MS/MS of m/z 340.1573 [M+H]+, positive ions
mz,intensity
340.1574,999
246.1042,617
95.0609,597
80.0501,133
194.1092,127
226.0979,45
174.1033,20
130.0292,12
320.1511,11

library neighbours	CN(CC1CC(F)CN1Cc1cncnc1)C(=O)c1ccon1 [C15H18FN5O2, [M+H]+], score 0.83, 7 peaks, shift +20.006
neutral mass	339.1495
formula	C18H18FN5O
fragments	246.1042 C13H13FN3O+, 226.0979 C13H12N3O+, 194.1092 C10H13FN3+, 95.0609 C5H7N2+
rdbe	12
smiles	N#Cc1cccc(C(=O)NCC2CC(F)CN2Cc2cncnc2)c1
instrument	Bruker timsTOF Pro 2
collision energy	20 eV
ccs	184.4
